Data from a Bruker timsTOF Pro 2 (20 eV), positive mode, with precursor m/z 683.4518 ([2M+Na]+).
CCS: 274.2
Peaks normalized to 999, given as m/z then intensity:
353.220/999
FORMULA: C20H30N2O2
FRAGMENTS: 353.220 C20H30N2NaO2+
